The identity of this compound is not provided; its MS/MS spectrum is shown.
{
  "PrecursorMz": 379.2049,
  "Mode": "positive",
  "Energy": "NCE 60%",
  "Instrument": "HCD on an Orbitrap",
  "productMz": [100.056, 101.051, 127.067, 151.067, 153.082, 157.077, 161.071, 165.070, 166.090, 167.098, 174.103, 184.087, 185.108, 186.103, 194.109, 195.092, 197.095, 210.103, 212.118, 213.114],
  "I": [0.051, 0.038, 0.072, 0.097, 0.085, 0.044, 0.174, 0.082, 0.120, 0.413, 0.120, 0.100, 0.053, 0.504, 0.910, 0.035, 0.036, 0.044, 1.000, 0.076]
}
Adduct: [M+H]+
Formula: C21H23FN6
Smiles: Cc1nc(C2CC2)nc(N2CCN(c3nc4c(cc3C#N)CCC4)CC2)c1F
